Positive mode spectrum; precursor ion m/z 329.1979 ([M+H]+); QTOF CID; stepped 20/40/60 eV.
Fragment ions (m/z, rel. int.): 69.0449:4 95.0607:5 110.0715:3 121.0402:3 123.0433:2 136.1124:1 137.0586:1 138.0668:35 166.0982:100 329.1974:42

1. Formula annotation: C18H24N4O2
2. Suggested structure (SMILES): CCn1nc(C)c(NC(=O)C(=O)Nc2c(C)cc(C)cc2C)c1C
